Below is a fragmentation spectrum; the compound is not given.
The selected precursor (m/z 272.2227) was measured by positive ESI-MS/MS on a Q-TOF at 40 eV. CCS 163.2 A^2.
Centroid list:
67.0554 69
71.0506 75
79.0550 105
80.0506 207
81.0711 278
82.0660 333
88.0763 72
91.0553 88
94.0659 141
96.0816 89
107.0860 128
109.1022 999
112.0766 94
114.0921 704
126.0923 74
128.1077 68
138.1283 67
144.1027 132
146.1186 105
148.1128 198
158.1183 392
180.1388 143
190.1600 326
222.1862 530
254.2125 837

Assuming [M+H]+, what neutral mass results? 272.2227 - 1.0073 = 271.2154 Da.
2 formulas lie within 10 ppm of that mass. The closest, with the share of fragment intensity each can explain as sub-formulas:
C15H29NO3 +2.5 ppm, 63%
C13H26FN5 -6.6 ppm, 41%
A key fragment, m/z 254.2125, matches C15H28NO2+ derived from C15H29NO3 and has no counterpart in C13H26FN5.
Selected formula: C15H29NO3 (error +2.5 ppm, RDBE 2).
Main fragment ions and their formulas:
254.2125 C15H28NO2+, loss of water (H2O)
222.1862 C14H24NO+, loss of CH6O2
158.1183 C8H16NO2+, loss of C7H14O
114.0921 C6H12NO+, loss of C9H18O2
109.1022 C8H13+, loss of C7H17NO3
This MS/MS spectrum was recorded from C1(O)(CN2CC(OC)CC2COC)CCC(C)CC1, which has the formula C15H29NO3.
